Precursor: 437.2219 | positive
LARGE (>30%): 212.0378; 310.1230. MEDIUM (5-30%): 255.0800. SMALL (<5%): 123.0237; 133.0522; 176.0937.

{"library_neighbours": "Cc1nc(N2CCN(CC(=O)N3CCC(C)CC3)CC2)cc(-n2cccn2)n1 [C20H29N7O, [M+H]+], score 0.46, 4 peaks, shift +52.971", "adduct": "[M+H]+", "candidate_formulas": "C12H34FN8O4PS (+0.2 ppm), C21H32N4O4S (+0.5 ppm), C15H33N8O3PS (+2.8 ppm), C20H37ClN2O4S (-3.7 ppm), C17H31F2N6O3P (-3.9 ppm); 67 CHNOPSFCl formulas within 5 ppm", "formula": "C21H32N4O4S", "fragments": "310.1230 C14H20N3O3S+, 255.0800 C11H15N2O3S+, 212.0378 C9H10NO3S+", "smiles": "C1CCCN(C(=O)CN2CCN(C(=O)c3ccc(C)c(NS(C)(=O)=O)c3)CC2)CC1", "instrument": "Orbitrap ID-X", "collision_energy": "NCE 45%"}
